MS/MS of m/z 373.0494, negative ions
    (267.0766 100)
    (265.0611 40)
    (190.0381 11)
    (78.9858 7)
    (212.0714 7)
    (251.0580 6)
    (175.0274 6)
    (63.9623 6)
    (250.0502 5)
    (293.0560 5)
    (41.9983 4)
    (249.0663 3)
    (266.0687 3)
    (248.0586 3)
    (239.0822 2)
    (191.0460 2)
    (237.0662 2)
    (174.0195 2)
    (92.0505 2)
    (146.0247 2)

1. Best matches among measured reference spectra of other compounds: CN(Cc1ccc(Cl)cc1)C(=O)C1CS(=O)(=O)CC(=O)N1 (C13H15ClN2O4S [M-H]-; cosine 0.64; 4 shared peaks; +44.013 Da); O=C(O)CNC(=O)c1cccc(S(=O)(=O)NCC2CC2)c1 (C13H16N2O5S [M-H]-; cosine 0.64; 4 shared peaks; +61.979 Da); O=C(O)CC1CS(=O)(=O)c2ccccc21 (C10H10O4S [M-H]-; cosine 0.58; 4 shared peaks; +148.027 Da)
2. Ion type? [M-H]-
3. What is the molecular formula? C17H14N2O6S
4. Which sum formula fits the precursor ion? C17H13N2O6S-
5. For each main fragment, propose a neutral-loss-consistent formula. 267.0766 C15H11N2O3-, 265.0611 C15H9N2O3-, 250.0502 C15H8NO3-, 78.9858 CH3O2S-, 63.9623 O2S-
6. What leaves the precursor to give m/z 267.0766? C2H2O3S
7. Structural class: 1-benzopyrans
8. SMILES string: CS(=O)(=O)Nc1cc2occ(NC=O)c(=O)c2cc1Oc1ccccc1
9. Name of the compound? Iguratimod
10. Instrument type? Orbitrap ID-X
11. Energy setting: NCE 60%
